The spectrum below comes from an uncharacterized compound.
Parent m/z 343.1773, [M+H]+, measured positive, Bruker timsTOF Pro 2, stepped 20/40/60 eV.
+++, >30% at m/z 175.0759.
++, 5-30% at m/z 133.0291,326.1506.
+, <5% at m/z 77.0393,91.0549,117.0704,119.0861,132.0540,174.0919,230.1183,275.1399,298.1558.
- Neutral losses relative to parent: H3N (ammonia) to 326.1506
- Molecular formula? C18H22N4O3
- Can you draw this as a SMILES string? CC1(C)Cc2cc(C(=O)NC(C)(Cn3cccn3)C(N)=O)ccc2O1
- Known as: 2-[(2,2-dimethyl-2,3-dihydro-1-benzofuran-5-yl)formamido]-2-methyl-3-(1H-pyrazol-1-yl)propanamide
